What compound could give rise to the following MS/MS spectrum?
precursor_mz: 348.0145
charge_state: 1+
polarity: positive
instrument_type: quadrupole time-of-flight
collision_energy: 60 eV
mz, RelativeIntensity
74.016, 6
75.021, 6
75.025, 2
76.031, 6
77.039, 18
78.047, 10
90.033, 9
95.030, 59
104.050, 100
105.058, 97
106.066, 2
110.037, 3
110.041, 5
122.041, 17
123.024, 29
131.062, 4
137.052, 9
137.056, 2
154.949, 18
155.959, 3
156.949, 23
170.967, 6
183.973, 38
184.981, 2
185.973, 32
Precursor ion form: [M+H]+
Monoisotopic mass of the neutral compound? 347.0070
Propose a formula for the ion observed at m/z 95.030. C6H4F+
To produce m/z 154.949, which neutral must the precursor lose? C9H8FN3O
Molecular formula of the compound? C15H11BrFN3O
What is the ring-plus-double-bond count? 11
Groups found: aniline nitrogen, benzene ring, aryl fluoride, aryl bromide
Assigned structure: Fc1cccc(-c2nnc(CNc3ccc(Br)cc3)o2)c1
